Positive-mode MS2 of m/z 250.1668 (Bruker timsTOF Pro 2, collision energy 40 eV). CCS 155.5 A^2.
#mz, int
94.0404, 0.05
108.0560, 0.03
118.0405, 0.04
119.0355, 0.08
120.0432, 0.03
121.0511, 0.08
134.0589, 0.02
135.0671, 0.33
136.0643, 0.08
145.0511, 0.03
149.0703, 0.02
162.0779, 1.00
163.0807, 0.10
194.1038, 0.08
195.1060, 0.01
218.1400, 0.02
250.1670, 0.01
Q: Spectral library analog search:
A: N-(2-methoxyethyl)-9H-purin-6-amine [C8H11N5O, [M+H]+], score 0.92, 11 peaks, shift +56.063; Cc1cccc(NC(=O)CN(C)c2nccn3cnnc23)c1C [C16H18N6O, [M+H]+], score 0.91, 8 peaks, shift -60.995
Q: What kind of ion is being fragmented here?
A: [M+H]+
Q: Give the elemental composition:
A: C12H19N5O
Q: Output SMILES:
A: COCCN(CC(C)C)c1ncnc2nc[nH]c12
Q: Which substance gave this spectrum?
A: N-(2-methoxyethyl)-N-(2-methylpropyl)-7H-purin-6-amine
